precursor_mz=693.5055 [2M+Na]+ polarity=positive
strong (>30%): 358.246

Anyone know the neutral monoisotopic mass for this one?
335.2573
Which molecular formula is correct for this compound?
C19H33N3O2
Degrees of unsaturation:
5
Which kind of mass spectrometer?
Bruker timsTOF Pro 2
Collision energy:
40 eV
CCS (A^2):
266.0
